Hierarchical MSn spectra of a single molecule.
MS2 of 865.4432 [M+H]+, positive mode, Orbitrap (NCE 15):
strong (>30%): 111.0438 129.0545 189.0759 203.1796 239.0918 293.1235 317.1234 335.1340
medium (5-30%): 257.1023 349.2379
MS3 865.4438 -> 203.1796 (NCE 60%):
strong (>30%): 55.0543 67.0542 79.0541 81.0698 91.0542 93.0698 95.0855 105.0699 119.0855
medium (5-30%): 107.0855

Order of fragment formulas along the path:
C41H69O19+ -(C26H46O19)-> C15H23+
formula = C41H68O19
smiles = C=CC(C)(O)CCC=C(C)CCC=C(C)COC1OC(C)C(OC2OC(C)C(OC3OC(C)C(OC4OC(C)C(OC(C)=O)C(O)C4O)C(O)C3O)C(O)C2O)C(O)C1O
